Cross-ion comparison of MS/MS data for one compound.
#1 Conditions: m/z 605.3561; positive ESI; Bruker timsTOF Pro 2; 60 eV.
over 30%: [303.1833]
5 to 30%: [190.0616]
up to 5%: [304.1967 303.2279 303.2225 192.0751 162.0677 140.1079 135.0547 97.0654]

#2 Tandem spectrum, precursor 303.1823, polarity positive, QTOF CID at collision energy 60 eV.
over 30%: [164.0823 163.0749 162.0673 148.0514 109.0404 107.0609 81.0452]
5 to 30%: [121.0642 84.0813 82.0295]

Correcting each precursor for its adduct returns 302.1744 from 605.3561 as [2M+H]+, 302.1750 from 303.1823 as [M+H]+.
1. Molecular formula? C16H22N4O2
2. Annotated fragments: from the [M+H]+ precursor, 164.0823 C8H10N3O+; 162.0673 C8H8N3O+; 148.0514 C7H6N3O+; 121.0642 C8H9O+; 82.0295 C4H4NO+
3. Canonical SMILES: COc1ccc2nc(C)c(C(=O)N3CCCC3C(C)C)n2n1
